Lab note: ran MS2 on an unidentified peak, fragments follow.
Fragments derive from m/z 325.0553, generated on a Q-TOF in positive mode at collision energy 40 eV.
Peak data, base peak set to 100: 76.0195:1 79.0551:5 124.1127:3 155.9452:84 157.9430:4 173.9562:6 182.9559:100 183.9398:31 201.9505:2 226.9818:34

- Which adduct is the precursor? [M+H]+
- What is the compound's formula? C14H17BrN2O2
- Propose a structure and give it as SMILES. c1ccc(Br)c(C(=O)N2CCOC3CCCCC32)n1
- Molecule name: 4-(3-bromopyridine-2-carbonyl)-octahydro-2H-1,4-benzoxazine
